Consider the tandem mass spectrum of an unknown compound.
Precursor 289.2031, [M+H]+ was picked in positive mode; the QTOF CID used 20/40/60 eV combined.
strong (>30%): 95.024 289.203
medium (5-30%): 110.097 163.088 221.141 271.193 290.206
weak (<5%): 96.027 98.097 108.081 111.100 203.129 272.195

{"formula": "C16H24N4O", "smiles": "O=C(NC1(C2CCNC2)CC1)c1ccnn1C1CCCC1"}
